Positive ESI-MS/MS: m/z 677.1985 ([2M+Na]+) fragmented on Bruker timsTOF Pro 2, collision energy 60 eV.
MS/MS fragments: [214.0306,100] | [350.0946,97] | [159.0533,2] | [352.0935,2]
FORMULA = C17H17N3O2S
SMILES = O=C1C(Sc2nc(=O)ccn2C2CC2)CCN1c1ccccc1
NAME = 1-cyclopropyl-2-[(2-oxo-1-phenylpyrrolidin-3-yl)sulfanyl]-1,4-dihydropyrimidin-4-one
